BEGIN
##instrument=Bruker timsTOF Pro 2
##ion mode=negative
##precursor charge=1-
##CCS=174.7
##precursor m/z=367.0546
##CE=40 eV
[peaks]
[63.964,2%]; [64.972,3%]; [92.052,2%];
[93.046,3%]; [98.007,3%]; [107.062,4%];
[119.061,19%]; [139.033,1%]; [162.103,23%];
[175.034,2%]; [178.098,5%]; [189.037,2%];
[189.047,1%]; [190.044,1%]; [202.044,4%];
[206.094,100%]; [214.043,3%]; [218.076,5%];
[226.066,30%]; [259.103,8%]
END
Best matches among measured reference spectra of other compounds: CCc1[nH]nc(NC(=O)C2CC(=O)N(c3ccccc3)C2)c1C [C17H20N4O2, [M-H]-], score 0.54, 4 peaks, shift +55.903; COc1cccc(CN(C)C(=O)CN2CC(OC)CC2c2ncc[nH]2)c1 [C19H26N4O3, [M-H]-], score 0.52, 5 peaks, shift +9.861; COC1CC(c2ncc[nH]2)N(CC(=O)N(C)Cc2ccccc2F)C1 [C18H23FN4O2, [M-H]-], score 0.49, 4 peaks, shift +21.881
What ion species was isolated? [M-H]-
Possible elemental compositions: C22H12N2O2S (-0.2 ppm), C14H16N4O4S2 (+1.6 ppm), C19H10F6O (-4.6 ppm), C18H18ClFO3S (-8.3 ppm), C10H12N10O2S2 (+8.9 ppm); 173 CHNOPSFCl formulas within 10 ppm
Which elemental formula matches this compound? C14H16N4O4S2
Fragmentation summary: 226.066 C9H12N3O2S-, 206.094 C10H12N3O2-, 162.103 C9H12N3-
Double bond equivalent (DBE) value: 9
Structure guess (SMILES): Cc1nc(S(=O)(=O)N2CCN(c3cccc(C(=O)O)n3)CC2)cs1
Substance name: 6-{4-[(2-methyl-1,3-thiazol-4-yl)sulfonyl]piperazin-1-yl}pyridine-2-carboxylic acid
